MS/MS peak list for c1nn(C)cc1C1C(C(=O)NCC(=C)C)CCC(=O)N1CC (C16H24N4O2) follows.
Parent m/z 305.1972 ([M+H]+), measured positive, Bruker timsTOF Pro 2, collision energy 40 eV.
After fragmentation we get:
  Peak m/z         RA assignment
    80.050          4     C5H6N+
    94.066          9     C6H8N+
    95.061         14    C5H7N2+
   119.061         19    C7H7N2+
   121.076        100    C7H9N2+
   124.076          4   C7H10NO+
   133.076         24    C8H9N2+
   135.056         33   C7H7N2O+
   135.092         16   C8H11N2+
   138.103         57   C7H12N3+
   146.072          5    C8H8N3+
   147.056         38   C8H7N2O+
   149.071         40   C8H9N2O+
   161.071         17   C9H9N2O+
   163.087         13  C9H11N2O+
   164.119         12   C9H14N3+
   189.066         25 C10H9N2O2+
   192.113         30 C10H14N3O+
   206.129         38 C11H16N3O+
   234.124          9 C12H16N3O2+
